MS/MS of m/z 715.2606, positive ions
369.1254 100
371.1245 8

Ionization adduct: [2M+Na]+
Monoisotopic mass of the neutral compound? 346.1351
Formula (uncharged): C18H22N2O3S
MS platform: Bruker timsTOF Pro 2
Which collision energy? 40 eV
Collision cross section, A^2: 261.0
